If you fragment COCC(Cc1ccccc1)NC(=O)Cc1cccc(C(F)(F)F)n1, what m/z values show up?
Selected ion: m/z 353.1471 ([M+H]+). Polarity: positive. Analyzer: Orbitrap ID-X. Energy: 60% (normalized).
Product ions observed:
x <- c(91.054, 105.070, 115.054, 117.070, 163.050, 178.048, 185.052, 187.048)
i <- c(100, 7, 8, 46, 4, 28, 10, 6)
